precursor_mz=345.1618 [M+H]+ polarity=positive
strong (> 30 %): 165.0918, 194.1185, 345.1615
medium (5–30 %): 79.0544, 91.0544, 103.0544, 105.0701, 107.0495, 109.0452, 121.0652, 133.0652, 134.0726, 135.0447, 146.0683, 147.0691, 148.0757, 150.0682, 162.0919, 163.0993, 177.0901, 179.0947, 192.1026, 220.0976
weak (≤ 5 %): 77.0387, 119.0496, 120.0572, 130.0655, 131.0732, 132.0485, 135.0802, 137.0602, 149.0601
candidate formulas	C19H21FN2O3 (+2.6 ppm), C16H25ClF4O (+4.4 ppm), C14H30ClO5P (+7.5 ppm); 63 CHNOPSFCl formulas within 10 ppm
formula	C19H21FN2O3
fragments	220.0976 C12H14NO3+; 162.0919 C10H12NO+; 134.0726 C9H10O+; 109.0452 C7H6F+; 105.0701 C8H9+
diagnostic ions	121.0652 = methoxybenzyl, 109.0452 = fluorobenzyl, 107.0495 = hydroxybenzyl
smiles	O=C(NCc1cccc(F)c1)N1CCc2cc(OC)c(OC)cc2C1
instrument	Bruker timsTOF Pro 2
collision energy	stepped 20/40/60 eV
ccs	187.9
